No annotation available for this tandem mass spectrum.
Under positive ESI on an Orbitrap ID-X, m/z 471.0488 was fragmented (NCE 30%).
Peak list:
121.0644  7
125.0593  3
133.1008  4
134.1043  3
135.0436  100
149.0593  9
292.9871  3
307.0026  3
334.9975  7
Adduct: [M+H]+
Neutral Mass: 470.0429
Precursor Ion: C22H19N2O4S3+
Fragments: 334.9975 C14H11N2O2S3+; 149.0593 C9H9O2+; 135.0436 C8H7O2+; 121.0644 C8H9O+
Diagnostic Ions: 135.0436 = methylenedioxybenzyl or methoxybenzoyl
Formula: C22H18N2O4S3
Rdbe: 15
Groups: ketone, methoxy, nitrile, thioether, benzene ring
Smiles: COc1cccc(C(=O)CSc2nsc(SCC(=O)c3cccc(OC)c3)c2C#N)c1
